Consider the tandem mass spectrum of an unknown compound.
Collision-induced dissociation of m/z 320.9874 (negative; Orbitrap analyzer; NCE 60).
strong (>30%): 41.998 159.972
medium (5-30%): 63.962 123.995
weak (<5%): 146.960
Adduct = [M-H]-
Formula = C11H12Cl2N2O3S
Smiles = O=C(Nc1ccc(Cl)c(Cl)c1)NC1CCS(=O)(=O)C1
